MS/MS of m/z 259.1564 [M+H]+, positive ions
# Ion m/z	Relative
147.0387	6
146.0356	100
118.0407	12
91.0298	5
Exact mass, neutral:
258.1481
Formula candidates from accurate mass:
C12H23N2O2P (-2.3 ppm), C13H23ClN2O (-3.0 ppm), C14H18N4O (+4.1 ppm), C9H18F4N4 (+9.2 ppm); 10 CHNOPSFCl formulas within 10 ppm
What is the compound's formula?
C14H18N4O
Molecular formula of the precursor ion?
C14H19N4O+
Structural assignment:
CCCC1CCN(C(=O)c2cc3ncccn3n2)C1
Instrument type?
Bruker timsTOF Pro 2
CE:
40 eV
CCS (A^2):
158.2
